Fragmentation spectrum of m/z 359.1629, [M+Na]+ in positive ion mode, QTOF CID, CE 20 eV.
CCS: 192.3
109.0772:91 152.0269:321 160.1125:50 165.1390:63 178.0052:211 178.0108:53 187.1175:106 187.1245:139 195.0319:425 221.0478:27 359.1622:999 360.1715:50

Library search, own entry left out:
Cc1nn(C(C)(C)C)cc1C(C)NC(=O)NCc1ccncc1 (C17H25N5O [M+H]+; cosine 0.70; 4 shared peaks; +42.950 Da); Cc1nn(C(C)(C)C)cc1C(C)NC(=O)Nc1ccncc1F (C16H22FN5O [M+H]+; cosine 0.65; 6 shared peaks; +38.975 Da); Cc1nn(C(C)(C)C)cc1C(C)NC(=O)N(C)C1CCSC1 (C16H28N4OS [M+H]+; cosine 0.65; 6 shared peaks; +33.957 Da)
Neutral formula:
C15H24N6OS
Proposed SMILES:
CCc1nnc(NC(=O)NC(C)c2cn(C(C)(C)C)nc2C)s1
